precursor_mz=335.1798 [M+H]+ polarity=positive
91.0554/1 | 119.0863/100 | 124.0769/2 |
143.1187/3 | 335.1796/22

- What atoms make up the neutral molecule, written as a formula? C18H26N2O2S
- Proposed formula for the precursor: C18H27N2O2S+
- Annotate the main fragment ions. 143.1187 C7H15N2O+; 119.0863 C9H11+
- Loss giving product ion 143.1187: C11H12OS
- Which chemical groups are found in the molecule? amide, thioether, benzene ring, piperidine
- Annotated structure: CC(=O)N1CCC(NC(=O)CSCc2cc(C)cc(C)c2)CC1
- Instrument: Bruker timsTOF Pro 2
- Which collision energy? 20 eV
- Collision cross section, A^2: 177.0
